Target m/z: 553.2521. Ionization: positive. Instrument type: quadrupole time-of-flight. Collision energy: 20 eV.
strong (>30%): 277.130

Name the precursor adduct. [2M+H]+. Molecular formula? C13H16N4O3. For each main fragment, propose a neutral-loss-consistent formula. 277.130 C13H17N4O3+.
